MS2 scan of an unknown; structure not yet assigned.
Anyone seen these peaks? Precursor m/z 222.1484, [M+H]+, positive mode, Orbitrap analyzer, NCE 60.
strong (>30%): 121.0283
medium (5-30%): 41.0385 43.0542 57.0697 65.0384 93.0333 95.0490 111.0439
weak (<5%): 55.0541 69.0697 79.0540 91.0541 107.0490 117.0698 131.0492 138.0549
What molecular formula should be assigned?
C13H19NO2
What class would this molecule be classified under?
Phenol ethers
What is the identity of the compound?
exalamide
Annotated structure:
CCCCCCOc1ccccc1C(N)=O
